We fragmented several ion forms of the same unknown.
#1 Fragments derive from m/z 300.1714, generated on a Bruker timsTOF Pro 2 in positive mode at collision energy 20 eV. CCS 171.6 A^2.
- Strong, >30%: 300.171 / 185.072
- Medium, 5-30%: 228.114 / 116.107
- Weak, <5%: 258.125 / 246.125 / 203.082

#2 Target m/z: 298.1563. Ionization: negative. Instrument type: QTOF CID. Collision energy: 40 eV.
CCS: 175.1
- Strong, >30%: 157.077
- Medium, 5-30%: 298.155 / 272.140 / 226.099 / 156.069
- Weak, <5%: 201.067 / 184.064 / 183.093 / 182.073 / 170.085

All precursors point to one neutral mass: 299.1641 from 300.1714 as [M+H]+, 299.1636 from 298.1563 as [M-H]-.
Question: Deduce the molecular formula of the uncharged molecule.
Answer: C17H21N3O2
Question: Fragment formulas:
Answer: from the [M+H]+ precursor, 246.125 C13H16N3O2+, 228.114 C13H14N3O+, 203.082 C11H11N2O2+, 185.072 C11H9N2O+, 116.107 C6H14NO+
Question: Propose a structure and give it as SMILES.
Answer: Cc1[nH]c(-c2ccccc2)nc1C(=O)N1CCOCCC1C
